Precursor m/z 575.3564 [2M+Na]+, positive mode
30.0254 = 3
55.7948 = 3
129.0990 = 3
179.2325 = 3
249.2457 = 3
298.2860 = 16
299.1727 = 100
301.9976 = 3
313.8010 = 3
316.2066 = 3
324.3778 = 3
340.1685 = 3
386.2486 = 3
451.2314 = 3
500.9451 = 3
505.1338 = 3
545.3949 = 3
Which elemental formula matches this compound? C16H24N2O2. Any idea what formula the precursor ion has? C32H48N4NaO4+. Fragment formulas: 299.1727 C16H24N2NaO2+. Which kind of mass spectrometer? Bruker timsTOF Pro 2. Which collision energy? 60 eV. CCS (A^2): 243.3.
